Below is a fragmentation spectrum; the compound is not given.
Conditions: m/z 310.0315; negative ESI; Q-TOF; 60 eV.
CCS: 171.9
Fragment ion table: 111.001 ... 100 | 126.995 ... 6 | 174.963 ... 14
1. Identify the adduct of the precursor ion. [M-H]-
2. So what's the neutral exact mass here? 311.0383
3. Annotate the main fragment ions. 174.963 C6H4ClO2S-; 111.001 C6H4Cl-
4. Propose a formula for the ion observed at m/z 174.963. C6H4ClO2S-
5. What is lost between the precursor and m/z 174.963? C8H9NO
6. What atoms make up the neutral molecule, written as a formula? C14H14ClNO3S
7. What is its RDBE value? 8
8. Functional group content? aniline nitrogen, sulfonamide, benzene ring, aryl chloride
9. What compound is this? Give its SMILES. CCOc1ccc(NS(=O)(=O)c2ccc(Cl)cc2)cc1
